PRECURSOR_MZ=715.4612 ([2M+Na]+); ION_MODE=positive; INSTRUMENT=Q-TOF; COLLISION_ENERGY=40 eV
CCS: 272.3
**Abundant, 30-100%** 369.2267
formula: C19H30N4O2
fragments: 369.2267 C19H30N4NaO2+
